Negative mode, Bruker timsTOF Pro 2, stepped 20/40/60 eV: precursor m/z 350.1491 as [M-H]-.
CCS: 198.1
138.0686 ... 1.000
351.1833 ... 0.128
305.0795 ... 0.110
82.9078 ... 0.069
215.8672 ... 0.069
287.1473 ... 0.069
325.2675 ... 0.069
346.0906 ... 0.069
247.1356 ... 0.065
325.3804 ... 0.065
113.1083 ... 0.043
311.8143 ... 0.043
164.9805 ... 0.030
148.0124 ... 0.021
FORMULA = C18H20F3N3O
GROUPS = amide; benzene ring; pyrazole; trifluoromethyl
NAME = 4,5-dimethyl-N-{2-[4-(trifluoromethyl)phenyl]cyclopentyl}-1H-pyrazole-3-carboxamide
SMILES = Cc1[nH]nc(C(=O)NC2CCCC2c2ccc(C(F)(F)F)cc2)c1C
